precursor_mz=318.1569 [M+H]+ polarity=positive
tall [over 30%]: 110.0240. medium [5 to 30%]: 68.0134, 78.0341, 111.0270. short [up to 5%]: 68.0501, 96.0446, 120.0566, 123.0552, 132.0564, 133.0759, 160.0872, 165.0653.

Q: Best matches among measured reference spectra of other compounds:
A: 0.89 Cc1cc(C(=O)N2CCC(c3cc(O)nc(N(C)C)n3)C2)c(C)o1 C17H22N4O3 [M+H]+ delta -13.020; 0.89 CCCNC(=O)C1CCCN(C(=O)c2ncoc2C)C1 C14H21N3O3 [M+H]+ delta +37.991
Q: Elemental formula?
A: C15H19N5O3
Q: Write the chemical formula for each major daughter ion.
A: 110.0240 C5H4NO2+, 78.0341 C5H4N+, 68.0134 C3H2NO+
Q: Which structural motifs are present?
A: amide; methoxy; pyrrolidine
Q: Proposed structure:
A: COC1CC(c2nc(C3CC3)n[nH]2)N(C(=O)c2ncoc2C)C1
Q: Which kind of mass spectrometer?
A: Bruker timsTOF Pro 2
Q: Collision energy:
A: 60 eV
Q: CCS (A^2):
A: 174.3
